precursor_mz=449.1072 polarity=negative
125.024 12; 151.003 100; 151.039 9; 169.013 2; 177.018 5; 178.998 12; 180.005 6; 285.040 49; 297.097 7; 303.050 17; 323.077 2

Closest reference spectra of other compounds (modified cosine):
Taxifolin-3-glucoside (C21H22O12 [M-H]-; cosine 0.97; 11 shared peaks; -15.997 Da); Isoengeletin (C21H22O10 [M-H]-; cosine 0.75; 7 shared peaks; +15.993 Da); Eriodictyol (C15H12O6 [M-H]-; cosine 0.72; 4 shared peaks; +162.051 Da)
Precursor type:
[M-H]-
neutral_monoisotopic_mass:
450.1162
Formula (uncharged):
C21H22O11
Formula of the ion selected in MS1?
C21H21O11-
Losses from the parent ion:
C6H10O4 (an anhydro-deoxyhexose) to 303.050
What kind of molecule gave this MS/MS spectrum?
Phenylpropanoids and polyketides > Flavonoids > Flavonoid glycosides
What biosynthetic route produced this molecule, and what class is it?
Shikimates and Phenylpropanoids; Flavonoids
Which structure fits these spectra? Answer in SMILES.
CC1OC(OC2C(=O)c3c(O)cc(O)cc3OC2c2ccc(O)c(O)c2)C(O)C(O)C1O
Name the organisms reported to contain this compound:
Smilax glabra, Vitis vinifera, Hypericum perforatum, Engelhardia roxburghiana and 18 more
Which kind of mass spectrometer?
Orbitrap ID-X
Collision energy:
30% (normalized)
